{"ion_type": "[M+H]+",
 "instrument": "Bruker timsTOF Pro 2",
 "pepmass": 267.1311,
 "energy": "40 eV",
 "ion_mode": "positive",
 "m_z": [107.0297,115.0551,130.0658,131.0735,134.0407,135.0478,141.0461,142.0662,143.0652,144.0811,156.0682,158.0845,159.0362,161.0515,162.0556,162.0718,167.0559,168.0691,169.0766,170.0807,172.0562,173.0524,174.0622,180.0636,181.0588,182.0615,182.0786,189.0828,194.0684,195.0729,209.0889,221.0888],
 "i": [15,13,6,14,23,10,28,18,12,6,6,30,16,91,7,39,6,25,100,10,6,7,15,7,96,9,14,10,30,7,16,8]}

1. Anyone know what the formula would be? C14H16F2N2O
2. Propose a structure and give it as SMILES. CC1CN(c2cccc(C(F)F)c2C#N)CCCO1
